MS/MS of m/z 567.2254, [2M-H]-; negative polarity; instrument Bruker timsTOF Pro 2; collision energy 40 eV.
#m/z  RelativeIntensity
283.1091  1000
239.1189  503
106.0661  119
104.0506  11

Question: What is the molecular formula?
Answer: C16H16N2O3
Question: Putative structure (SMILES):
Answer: Cc1ccc(C(=O)NCc2cccc(C(=O)O)c2)c(C)n1
